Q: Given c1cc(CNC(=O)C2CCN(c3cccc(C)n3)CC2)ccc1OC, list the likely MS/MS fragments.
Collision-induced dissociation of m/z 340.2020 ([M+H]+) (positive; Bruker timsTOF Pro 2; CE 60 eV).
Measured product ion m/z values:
(77.0386, 187)|(78.0465, 100)|(91.0541, 129)|(92.0496, 62)|(95.0607, 25)|(106.0414, 43)|(121.0651, 999)|(147.0921, 46)
